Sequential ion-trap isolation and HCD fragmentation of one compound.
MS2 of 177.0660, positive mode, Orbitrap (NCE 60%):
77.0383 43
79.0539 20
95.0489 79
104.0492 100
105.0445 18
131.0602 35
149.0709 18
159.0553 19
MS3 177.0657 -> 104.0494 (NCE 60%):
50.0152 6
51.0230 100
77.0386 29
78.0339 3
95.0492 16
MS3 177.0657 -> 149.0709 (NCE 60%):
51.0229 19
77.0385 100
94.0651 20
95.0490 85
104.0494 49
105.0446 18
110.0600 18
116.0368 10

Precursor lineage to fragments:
C9H9N2O2+ -(CO)-> C8H9N2O+
{"adduct": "[M+H]+", "formula": "C9H8N2O2", "smiles": "Cc1ccn2cnc(C(=O)O)c2c1"}
